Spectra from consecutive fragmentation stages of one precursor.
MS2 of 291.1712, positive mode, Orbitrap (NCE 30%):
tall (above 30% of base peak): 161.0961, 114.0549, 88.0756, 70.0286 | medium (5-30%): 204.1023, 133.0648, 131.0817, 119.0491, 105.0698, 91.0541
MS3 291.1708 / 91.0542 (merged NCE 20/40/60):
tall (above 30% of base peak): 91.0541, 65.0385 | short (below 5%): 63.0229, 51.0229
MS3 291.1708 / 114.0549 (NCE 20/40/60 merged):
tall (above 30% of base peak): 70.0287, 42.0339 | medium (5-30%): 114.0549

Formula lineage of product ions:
C16H23N2O3+, minus C9H16N2O3 gives C7H7+
C16H23N2O3+, minus C11H15NO gives C5H8NO2+
Adduct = [M+H]+
Formula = C16H22N2O3
Smiles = COc1ccccc1C1(CNC(=O)N2CCOCC2)CC1
